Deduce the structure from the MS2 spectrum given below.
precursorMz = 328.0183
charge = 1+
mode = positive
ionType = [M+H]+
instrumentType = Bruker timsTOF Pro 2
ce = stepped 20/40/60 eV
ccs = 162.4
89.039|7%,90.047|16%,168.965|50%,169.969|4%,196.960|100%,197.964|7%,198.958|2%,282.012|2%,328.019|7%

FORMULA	C13H14BrNO4
GROUPS	carboxylic acid, amide, benzene ring, morpholine, aryl bromide
SMILES	Cc1ccc(Br)cc1C(=O)N1CCOC(C(=O)O)C1
